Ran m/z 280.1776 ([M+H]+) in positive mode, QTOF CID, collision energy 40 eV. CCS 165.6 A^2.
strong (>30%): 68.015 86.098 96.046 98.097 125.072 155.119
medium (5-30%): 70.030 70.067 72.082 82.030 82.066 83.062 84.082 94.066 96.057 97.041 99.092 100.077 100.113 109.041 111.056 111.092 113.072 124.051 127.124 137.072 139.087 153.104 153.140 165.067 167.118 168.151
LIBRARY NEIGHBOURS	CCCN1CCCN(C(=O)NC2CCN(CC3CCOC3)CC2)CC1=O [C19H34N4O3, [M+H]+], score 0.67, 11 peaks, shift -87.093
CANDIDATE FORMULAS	C13H21N5O2 (+2.9 ppm), C11H26N3O3P (-3.1 ppm), C13H29NOS2 (+4.5 ppm), C12H25NO6 (+7.7 ppm), C10H25N5O2S (-9.2 ppm); 8 CHNOPSFCl formulas within 10 ppm
FORMULA	C13H21N5O2
GROUPS	amide; lactam
SMILES	CCCN1CCCN(C(=O)c2cnnn2CC)CC1=O
